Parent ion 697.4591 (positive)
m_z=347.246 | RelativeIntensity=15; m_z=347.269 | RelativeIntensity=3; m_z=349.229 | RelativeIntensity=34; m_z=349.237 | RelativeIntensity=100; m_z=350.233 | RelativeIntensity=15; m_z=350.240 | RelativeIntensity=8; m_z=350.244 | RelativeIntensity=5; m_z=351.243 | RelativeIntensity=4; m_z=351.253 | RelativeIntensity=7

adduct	[2M+H]+
neutral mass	348.2274
formula	C17H28N6O2
rdbe	7
instrument	Bruker timsTOF Pro 2
collision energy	20 eV
ccs	271.4
